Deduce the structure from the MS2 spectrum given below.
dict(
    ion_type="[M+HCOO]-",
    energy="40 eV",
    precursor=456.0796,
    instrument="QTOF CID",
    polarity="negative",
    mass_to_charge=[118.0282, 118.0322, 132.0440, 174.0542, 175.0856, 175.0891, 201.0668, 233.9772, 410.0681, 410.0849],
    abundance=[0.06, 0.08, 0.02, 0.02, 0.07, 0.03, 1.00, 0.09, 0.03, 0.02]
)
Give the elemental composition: C21H18ClN3O2S
What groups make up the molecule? amide, benzene ring, thiazole, aryl chloride
Please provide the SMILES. c1(NC(=O)Cc2csc(-c3ccccc3Cl)n2)cccc(C(=O)NC2CC2)c1
